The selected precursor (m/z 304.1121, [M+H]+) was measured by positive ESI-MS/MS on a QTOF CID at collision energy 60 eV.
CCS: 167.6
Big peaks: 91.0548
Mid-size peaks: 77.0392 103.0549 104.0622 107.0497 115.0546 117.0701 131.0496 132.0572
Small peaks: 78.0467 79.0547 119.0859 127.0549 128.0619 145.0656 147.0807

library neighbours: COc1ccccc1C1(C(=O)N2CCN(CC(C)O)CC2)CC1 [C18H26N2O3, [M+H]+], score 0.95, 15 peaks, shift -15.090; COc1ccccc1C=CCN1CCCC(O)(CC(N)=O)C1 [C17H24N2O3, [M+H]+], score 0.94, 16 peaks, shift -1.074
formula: C15H17N3O2S
fragments: 131.0496 C9H7O+; 115.0546 C9H7+; 107.0497 C7H7O+; 104.0622 C8H8+; 91.0548 C7H7+
rdbe: 9
smiles: COc1ccccc1C1(C(=O)N(C)c2nnc(C)s2)CC1
